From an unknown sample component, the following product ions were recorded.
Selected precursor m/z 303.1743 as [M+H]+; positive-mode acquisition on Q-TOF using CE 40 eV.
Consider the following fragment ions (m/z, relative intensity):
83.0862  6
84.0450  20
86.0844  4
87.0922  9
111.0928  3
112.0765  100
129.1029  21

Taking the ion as [M+H]+, the neutral mass is 303.1743 - 1.0073 = 302.1670 Da.
Accurate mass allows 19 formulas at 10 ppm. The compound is C14H26N2O3S (+2.0 ppm, 3 rings plus double bonds).
Taking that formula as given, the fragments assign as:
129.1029 C6H13N2O+, loss of C8H14O2S
112.0765 C6H10NO+, loss of C8H17NO2S
111.0928 C6H11N2+, loss of C8H16O3S
87.0922 C4H11N2+, loss of C10H16O3S
86.0844 C4H10N2+, loss of C10H17O3S
84.0450 C4H6NO+, loss of C10H21NO2S
83.0862 C6H11+, loss of C8H16N2O3S
Structure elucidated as CCN1CC(NS(=O)(=O)CCC2CCCCC2)CC1=O; its formula is C14H26N2O3S.
